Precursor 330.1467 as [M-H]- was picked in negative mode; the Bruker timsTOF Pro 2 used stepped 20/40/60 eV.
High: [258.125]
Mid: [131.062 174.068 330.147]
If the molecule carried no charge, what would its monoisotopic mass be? 331.1532. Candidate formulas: C18H17N7 (-1.7 ppm), C17H21N3O4 (+2.3 ppm), C16H26ClNO4 (-3.2 ppm), C15H26FN3S2 (-3.7 ppm), C17H24ClF2NO (+7.6 ppm); 44 CHNOPSFCl formulas within 10 ppm. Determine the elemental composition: C17H21N3O4. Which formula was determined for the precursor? C17H20N3O4-. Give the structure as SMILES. Cn1cnc2cc(C(=O)N(CCC(=O)O)CC3CCCO3)ccc21.
